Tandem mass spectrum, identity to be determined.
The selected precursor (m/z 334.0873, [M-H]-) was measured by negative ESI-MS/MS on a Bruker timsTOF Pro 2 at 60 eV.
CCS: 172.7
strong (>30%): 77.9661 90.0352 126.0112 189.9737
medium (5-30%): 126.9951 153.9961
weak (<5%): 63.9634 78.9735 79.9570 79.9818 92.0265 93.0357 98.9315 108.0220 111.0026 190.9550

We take [M-H]-, so the intact neutral weighs 334.0873 + 1.0073 = 335.0946 Da.
Mass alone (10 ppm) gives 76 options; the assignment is C14H22ClNO4S, error -3.7 ppm, RDBE 4.
Assign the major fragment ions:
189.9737 C6H5ClNO2S-, loss of C8H16O2
153.9961 C6H4NO2S-, loss of C8H17ClO2
77.9661 NO2S-, loss of C14H21ClO2
Parts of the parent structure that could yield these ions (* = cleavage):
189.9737 *NS(=O)(=O)c1ccccc1Cl
153.9961 *NS(=O)(=O)c1ccccc1*
77.9661 *NS(*)(=O)=O
Result: 2-chloro-N-(1,4-dihydroxy-5,5-dimethylhexan-2-yl)benzene-1-sulfonamide | C14H22ClNO4S | CC(C)(C)C(O)CC(CO)NS(=O)(=O)c1ccccc1Cl
